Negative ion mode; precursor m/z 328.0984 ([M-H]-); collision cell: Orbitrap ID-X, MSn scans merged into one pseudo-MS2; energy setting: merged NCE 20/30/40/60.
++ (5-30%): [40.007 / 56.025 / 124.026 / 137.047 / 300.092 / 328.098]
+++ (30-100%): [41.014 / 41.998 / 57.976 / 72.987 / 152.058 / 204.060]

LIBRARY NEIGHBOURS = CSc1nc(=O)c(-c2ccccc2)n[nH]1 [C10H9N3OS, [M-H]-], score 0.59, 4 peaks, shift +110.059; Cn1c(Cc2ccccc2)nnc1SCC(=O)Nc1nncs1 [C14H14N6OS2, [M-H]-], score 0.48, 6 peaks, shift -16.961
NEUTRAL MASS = 329.1059
CANDIDATE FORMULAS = C14H15N7OS (-0.6 ppm), C15H21Cl2N3O (-1.5 ppm), C9H15F4N7S (+3.3 ppm), C11H22ClFN3O3P (-4.4 ppm), C13H19F4NO2S (-4.8 ppm); 31 CHNOPSFCl formulas within 5 ppm
FORMULA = C14H15N7OS
FRAGMENTS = 204.060 C10H10N3S-; 124.026 C3H2N5O-; 41.998 CNO-
SMILES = CC(C(=O)Nc1nnc(CCc2ccccc2)s1)n1cnnn1
